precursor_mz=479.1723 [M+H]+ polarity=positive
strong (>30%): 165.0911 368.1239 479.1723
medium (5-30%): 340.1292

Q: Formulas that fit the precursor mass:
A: C25H23FN4O5 (-0.5 ppm), C19H29Cl2FN6O3 (-2.5 ppm), C23H34ClF2O2PS (-4.9 ppm); 160 CHNOPSFCl formulas within 5 ppm
Q: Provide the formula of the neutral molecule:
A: C25H23FN4O5
Q: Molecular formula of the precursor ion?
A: C25H24FN4O5+
Q: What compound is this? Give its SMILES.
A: COc1ccc(CCn2c(=O)c3ncccc3n(CC(=O)Nc3ccc(F)cc3)c2=O)cc1OC
Q: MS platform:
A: Orbitrap ID-X
Q: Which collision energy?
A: 20% (normalized)
